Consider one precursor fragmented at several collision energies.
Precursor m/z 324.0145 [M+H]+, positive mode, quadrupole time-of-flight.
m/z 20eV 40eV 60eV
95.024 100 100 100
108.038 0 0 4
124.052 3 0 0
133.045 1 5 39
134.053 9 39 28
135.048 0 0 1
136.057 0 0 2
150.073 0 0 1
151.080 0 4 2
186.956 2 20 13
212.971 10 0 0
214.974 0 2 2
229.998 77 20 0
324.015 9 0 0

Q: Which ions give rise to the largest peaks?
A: 229.998 C9H10BrFN+, 212.971 C9H7BrF+, 186.956 C7H5BrF+, 134.053 C9H7F+, 133.045 C9H6F+, 95.024 C4H3N2O+
Q: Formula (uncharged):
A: C13H11BrFN3O
Q: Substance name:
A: N-[(1R,2S)-2-(4-bromo-3-fluorophenyl)cyclopropyl]-1H-pyrazole-4-carboxamide
Q: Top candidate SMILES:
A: O=C(NC1CC1c1ccc(Br)c(F)c1)c1cn[nH]c1
